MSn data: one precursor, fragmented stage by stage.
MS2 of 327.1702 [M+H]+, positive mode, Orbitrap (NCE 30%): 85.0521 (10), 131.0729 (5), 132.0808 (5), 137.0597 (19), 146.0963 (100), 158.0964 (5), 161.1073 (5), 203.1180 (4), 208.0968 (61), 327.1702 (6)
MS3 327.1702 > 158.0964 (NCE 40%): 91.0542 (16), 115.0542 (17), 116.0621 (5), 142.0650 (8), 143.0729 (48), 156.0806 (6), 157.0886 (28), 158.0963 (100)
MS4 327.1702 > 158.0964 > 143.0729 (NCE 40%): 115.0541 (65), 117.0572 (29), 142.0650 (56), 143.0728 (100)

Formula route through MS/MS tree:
C19H23N2O3+ -(C8H11NO3)-> C11H12N+ -(CH3)-> C10H9N+
FORMULA: C19H22N2O3
SMILES: COc1cccc(OCC(=O)N2CCN(C)c3ccccc3C2)c1
